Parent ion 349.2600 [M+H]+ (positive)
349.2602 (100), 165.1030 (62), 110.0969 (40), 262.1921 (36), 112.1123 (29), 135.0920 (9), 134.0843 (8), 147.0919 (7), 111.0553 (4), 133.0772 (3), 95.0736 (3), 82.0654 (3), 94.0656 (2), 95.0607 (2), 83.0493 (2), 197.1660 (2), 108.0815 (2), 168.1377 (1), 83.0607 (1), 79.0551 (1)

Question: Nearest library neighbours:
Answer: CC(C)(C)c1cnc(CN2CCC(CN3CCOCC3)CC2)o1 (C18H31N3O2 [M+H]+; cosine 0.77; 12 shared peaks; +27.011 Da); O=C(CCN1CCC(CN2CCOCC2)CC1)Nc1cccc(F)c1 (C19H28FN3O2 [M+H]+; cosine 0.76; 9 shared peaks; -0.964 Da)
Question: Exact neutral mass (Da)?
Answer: 348.2525
Question: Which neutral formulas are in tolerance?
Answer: C19H32N4O2 (+0.6 ppm), C17H37N2O3P (-4.2 ppm), C17H31F3N4 (+7.6 ppm), C19H37FO2S (+8.3 ppm), C16H36N4O2S (-9.1 ppm); 14 CHNOPSFCl formulas within 10 ppm
Question: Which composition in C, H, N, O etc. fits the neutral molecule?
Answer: C19H32N4O2
Question: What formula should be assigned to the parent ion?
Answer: C19H33N4O2+
Question: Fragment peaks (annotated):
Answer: 262.1921 C15H24N3O+; 165.1030 C9H13N2O+; 135.0920 C8H11N2+; 112.1123 C7H14N+; 110.0969 C7H12N+
Question: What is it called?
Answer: 4-[(1-{[(2R,3S)-2-(1-methyl-1H-imidazol-2-yl)oxolan-3-yl]methyl}piperidin-4-yl)methyl]morpholine
Question: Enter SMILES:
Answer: Cn1ccnc1C1OCCC1CN1CCC(CN2CCOCC2)CC1
Question: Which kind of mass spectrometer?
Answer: Bruker timsTOF Pro 2
Question: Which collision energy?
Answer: stepped 20/40/60 eV
Question: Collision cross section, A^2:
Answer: 188.8
